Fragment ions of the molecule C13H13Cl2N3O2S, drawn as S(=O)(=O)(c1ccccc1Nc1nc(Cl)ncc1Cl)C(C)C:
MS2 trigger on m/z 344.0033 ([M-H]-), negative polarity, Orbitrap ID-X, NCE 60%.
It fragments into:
```
	63.962 (9)
	107.037 (5)
	202.017 (6)
	237.993 (100)
	265.979 (22)
```
